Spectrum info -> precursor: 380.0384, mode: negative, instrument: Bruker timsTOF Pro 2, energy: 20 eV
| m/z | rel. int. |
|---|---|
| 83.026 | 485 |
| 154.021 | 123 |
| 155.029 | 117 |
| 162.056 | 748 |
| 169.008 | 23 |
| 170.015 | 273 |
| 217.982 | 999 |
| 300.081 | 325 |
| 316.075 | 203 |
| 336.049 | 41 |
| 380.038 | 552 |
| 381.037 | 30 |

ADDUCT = [M-H]-
FORMULA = C15H15N3O5S2
SMILES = CC(=O)Nc1nc(C)c(S(=O)(=O)N2CCc3cccc(C(=O)O)c32)s1
